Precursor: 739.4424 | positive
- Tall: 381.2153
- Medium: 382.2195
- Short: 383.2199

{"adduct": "[2M+Na]+", "formula": "C21H30N2O3", "fragments": "381.2153 C21H30N2NaO3+", "instrument": "Bruker timsTOF Pro 2", "collision_energy": "20/40/60 eV combined", "ccs": "260.0"}
